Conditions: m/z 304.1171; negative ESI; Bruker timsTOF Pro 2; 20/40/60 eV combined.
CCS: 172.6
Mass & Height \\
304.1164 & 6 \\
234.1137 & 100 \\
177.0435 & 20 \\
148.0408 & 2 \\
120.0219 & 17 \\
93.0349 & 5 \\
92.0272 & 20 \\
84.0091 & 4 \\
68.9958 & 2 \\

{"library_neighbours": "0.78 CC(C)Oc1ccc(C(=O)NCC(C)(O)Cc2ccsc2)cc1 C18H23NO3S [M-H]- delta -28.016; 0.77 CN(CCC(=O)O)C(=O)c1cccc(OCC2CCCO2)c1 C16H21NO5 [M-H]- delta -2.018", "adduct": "[M-H]-", "formula": "C14H18F3NO3", "rdbe": "5", "smiles": "CC(C)(C)Oc1ccc(C(=O)NCC(O)C(F)(F)F)cc1"}
